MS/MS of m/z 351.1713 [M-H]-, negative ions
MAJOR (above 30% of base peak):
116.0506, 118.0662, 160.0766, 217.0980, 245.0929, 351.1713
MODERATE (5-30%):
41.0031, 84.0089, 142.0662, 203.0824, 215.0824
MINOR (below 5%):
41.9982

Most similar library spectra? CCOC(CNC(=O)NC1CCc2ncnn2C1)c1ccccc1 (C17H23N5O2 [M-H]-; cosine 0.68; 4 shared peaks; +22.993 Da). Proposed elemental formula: C21H24N2O3. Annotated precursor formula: C21H23N2O3-. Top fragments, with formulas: 245.0929 C13H13N2O3-; 217.0980 C12H13N2O2-; 160.0766 C10H10NO-; 118.0662 C8H8N-; 116.0506 C8H6N-. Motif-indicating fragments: 41.9982 = cyanate. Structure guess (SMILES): c1c(C(=O)NCC(O)c2cc(C)cc(C)c2)ccc2c1CCN2C(C)=O. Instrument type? Orbitrap ID-X, MSn scans merged into one pseudo-MS2. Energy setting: stepped or merged NCE 20/30/40/60.
